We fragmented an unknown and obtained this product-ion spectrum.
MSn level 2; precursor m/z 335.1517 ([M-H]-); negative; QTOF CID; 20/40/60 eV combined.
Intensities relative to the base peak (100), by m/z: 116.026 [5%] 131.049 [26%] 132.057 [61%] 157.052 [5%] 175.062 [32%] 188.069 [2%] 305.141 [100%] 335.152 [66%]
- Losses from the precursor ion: CH2O (formaldehyde) to 305.141
- What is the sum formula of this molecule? C19H20N4O2
- Structure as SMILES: Cc1nc2c(C(=O)N3CCC(CO)(c4ccccc4)C3)ccnc2[nH]1
- So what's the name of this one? (1-{2-methyl-3H-imidazo[4,5-b]pyridine-7-carbonyl}-3-phenylpyrrolidin-3-yl)methanol
